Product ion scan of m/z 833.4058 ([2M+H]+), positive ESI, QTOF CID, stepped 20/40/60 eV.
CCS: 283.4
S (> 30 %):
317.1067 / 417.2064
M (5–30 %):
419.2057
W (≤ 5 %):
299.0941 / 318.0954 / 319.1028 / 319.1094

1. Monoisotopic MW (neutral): 416.1994
2. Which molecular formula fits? C20H28N6O2S
3. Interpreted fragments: 417.2064 C20H29N6O2S+; 317.1067 C15H17N4O2S+
4. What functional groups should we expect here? amide; tertiary amine; piperazine; pyrazole; thiazole
5. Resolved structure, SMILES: CCc1ncc(C(=O)NCC2CCn3ncc(C(=O)N4CCN(C)CC4)c3C2)s1
